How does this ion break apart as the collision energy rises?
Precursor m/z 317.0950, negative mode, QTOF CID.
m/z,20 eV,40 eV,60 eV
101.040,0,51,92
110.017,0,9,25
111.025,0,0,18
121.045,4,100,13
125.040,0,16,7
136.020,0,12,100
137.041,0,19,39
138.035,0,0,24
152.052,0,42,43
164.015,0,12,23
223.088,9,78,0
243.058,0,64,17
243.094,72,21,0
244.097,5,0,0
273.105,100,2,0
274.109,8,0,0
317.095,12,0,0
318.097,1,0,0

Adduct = [M-H]-
Fragments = 273.105 C15H14FN2O2-; 243.094 C14H12FN2O-; 243.058 C13H8FN2O2-; 223.088 C14H11N2O-; 152.052 C8H7FNO-; 138.035 C10H4N-; 137.041 C8H6FO-; 121.045 C8H6F-
Formula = C16H15FN2O4
Smiles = COc1ccc(C(C)NC(=O)c2ccnc(C(=O)O)c2)cc1F
Name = 4-{[1-(3-fluoro-4-methoxyphenyl)ethyl]carbamoyl}pyridine-2-carboxylic acid
